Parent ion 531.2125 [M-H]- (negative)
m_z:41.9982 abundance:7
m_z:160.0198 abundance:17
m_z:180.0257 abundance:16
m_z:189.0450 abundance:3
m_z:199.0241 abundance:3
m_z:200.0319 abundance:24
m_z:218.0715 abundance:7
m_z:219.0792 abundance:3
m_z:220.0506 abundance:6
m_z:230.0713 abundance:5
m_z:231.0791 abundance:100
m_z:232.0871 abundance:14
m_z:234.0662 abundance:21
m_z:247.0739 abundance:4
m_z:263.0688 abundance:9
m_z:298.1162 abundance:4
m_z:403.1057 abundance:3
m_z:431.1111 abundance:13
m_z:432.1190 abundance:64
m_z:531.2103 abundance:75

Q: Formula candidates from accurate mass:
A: C29H27F3N6O (-0.1 ppm), C25H32F4N2O6 (+0.2 ppm), C18H36Cl2F2N10S (+1.4 ppm), C14H35ClF2N8O9 (+2.7 ppm), C26H29ClN10O (-3.1 ppm); 199 CHNOPSFCl formulas within 5 ppm
Q: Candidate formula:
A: C29H27F3N6O
Q: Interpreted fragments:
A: 263.0688 C15H10F3O-; 232.0871 C15H10N3-; 230.0713 C15H8N3-; 218.0715 C14H8N3-; 41.9982 CNO-
Q: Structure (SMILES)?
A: Cc1ccc(C(=O)Nc2ccc(CN3CCN(C)CC3)c(C(F)(F)F)c2)cc1C#Cc1cnc2[nH]ncc2c1
Q: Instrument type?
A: Orbitrap ID-X, MSn scans merged into one pseudo-MS2
Q: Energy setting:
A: stepped or merged NCE 20/40/45/60
